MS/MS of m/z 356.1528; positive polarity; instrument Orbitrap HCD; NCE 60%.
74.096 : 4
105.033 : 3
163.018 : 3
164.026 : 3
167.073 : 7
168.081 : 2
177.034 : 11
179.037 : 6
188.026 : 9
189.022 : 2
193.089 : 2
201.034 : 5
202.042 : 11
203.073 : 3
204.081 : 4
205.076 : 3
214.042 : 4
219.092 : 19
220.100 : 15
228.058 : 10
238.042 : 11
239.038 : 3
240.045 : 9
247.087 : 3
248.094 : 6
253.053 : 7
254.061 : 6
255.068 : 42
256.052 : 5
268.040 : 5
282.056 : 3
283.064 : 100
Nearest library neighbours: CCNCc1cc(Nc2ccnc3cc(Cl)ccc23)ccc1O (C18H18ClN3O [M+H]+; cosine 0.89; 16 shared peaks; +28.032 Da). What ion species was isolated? [M+H]+. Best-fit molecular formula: C20H22ClN3O. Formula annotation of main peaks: 283.064 C16H12ClN2O+, 268.040 C15H9ClN2O+, 255.068 C15H12ClN2+, 253.053 C15H10ClN2+, 238.042 C15H9ClN+, 220.100 C15H12N2+, 219.092 C15H11N2+, 179.037 C9H8ClN2+. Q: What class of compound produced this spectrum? Aminoquinolines and derivatives. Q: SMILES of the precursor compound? CCN(CC)Cc1cc(Nc2ccnc3cc(Cl)ccc23)ccc1O. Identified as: amodiaquine.
